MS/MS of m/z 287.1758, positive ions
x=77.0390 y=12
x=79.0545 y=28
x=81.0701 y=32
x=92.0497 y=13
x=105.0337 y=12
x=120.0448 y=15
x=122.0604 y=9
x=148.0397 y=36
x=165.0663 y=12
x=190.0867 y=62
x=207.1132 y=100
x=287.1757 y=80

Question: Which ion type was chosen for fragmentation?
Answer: [M+H]+
Question: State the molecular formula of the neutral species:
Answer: C17H22N2O2
Question: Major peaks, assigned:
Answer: 207.1132 C11H15N2O2+; 190.0867 C11H12NO2+; 148.0397 C8H6NO2+
Question: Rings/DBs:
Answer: 8
Question: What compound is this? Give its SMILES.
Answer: CCCNC(=O)c1cccc(C(=O)NC2CC=CCC2)c1
Question: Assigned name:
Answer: N1-(cyclohex-3-en-1-yl)-N3-propylbenzene-1,3-dicarboxamide
Question: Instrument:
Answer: Bruker timsTOF Pro 2
Question: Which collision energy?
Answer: stepped 20/40/60 eV
Question: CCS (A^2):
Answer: 179.4
